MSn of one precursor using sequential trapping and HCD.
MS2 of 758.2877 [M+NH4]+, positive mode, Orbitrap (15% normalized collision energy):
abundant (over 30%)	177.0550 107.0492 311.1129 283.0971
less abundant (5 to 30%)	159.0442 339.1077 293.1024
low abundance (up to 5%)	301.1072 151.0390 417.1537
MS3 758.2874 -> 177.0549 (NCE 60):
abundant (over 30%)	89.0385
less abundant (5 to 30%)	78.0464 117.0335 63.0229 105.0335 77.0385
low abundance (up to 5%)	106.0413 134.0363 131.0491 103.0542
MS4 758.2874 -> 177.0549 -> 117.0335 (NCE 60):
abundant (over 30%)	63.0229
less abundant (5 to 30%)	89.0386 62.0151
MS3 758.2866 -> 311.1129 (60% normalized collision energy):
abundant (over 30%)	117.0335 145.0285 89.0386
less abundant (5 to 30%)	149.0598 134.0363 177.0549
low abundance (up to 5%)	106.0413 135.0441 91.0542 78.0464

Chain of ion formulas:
C34H48NO18+ -(C24H39NO15)-> C10H9O3+ -(C2H4O2)-> C8H5O+
C34H48NO18+ -(C19H29NO11)-> C15H19O7+
FORMULA: C34H44O18
SMILES: COc1cc(C=CC(=O)OC(C)(C)C(OC2OC(CO)C(O)C(O)C2O)C(=O)OCc2ccc(OC3OC(CO)C(O)C(O)C3O)cc2)ccc1O
